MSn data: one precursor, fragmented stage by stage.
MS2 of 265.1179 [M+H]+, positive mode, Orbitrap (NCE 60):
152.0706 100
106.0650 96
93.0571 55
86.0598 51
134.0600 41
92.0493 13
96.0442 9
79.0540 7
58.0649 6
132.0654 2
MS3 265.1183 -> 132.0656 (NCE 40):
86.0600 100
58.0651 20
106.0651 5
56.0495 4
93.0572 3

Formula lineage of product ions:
C13H17N2O4+ -(C8H7NO)-> C5H10NO3+
Question: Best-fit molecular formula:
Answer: C13H16N2O4
Question: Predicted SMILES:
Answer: O=C(O)C1COCCN1C(=O)CCc1cccnc1
